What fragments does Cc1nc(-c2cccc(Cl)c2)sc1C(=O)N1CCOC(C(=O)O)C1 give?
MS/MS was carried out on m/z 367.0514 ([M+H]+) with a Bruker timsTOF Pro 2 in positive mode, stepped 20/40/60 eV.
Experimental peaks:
(138.011; 120); (154.972; 206); (207.999; 82) = C10H7ClNS+; (209.006; 25); (210.015; 152) = C10H9ClNS+; (235.010; 22) = C11H8ClN2S+; (235.994; 261) = C11H7ClNOS+; (339.057; 121) = C15H16ClN2O3S+; (367.052; 999) = C16H16ClN2O4S+
CCS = 182.8
